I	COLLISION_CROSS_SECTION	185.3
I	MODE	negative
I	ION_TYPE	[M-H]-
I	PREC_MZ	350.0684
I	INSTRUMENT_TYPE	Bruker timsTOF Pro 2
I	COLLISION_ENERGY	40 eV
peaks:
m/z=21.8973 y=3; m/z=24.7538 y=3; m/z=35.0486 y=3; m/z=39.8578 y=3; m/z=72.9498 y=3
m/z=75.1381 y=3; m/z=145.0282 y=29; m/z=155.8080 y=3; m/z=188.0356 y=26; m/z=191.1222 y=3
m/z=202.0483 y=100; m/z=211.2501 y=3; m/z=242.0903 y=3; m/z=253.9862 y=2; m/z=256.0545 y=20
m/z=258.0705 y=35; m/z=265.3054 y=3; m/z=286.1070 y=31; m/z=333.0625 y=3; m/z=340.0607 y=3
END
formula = C14H16F3NO4S
smiles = O=C(NCC1(O)CCS(=O)(=O)CC1)c1cccc(C(F)(F)F)c1
